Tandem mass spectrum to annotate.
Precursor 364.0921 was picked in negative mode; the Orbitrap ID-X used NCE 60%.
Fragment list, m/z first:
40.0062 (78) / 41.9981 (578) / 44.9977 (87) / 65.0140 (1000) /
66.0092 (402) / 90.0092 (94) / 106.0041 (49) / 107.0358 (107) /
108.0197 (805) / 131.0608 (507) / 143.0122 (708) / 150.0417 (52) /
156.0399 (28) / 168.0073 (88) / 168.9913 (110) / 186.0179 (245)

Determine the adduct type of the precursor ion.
[M+HCOO]-
Which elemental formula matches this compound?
C13H14ClN7O
What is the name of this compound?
Benzamil
Structure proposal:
NC(=NCc1ccccc1)NC(=O)c1nc(Cl)c(N)nc1N
